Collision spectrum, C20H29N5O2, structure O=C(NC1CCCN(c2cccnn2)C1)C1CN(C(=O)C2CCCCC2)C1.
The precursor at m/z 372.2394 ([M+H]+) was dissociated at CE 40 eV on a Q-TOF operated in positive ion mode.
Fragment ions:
262.167: 26, 245.140: 2, 233.140: 51, 205.108: 4, 191.129: 9, 180.113: 3, 179.129: 21, 162.103: 100, 138.092: 4, 134.072: 5, 108.056: 6, 83.086: 13
